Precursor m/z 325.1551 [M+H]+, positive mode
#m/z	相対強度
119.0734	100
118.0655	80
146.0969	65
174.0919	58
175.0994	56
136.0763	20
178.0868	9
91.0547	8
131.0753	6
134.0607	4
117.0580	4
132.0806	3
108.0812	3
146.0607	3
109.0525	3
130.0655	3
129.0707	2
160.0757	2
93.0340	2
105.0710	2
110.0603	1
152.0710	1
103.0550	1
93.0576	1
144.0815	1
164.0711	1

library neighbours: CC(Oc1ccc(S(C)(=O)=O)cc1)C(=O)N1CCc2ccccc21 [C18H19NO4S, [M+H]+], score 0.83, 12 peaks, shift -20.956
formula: C19H20N2O3
fragments: 178.0868 C10H12NO2+; 175.0994 C11H13NO+; 174.0919 C11H12NO+; 146.0969 C10H12N+; 136.0763 C8H10NO+; 119.0734 C8H9N+; 118.0655 C8H8N+; 91.0547 C7H7+
diagnostic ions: 91.0547 = benzyl/tropylium
groups: amide; benzene ring
name: N-(4-{[1-(2,3-dihydro-1H-indol-1-yl)-1-oxopropan-2-yl]oxy}phenyl)acetamide
smiles: CC(=O)Nc1ccc(OC(C)C(=O)N2CCc3ccccc32)cc1
instrument: Bruker timsTOF Pro 2
collision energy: 40 eV
ccs: 183.1
